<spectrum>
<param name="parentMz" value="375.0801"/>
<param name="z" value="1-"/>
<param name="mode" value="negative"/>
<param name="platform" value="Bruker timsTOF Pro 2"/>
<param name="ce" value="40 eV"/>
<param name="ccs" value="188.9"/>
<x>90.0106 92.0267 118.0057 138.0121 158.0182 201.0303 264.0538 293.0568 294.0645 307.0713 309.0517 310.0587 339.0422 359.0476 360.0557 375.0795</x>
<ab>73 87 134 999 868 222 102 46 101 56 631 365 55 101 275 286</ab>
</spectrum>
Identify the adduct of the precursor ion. [M-H]-
Which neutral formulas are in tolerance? C18H14F2N2O5 (+0.8 ppm), C15H24Cl2F2O2S (+8.4 ppm), C19H13ClN6O (+9.1 ppm), C11H14ClF5N6O (+9.6 ppm); 164 CHNOPSFCl formulas within 10 ppm
MolecularFormula: C18H14F2N2O5
Functional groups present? amide, imide, methoxy, benzene ring
Deduced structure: COc1cc(C(=O)Nc2ccc3c(c2)C(=O)N(C)C3=O)ccc1OC(F)F
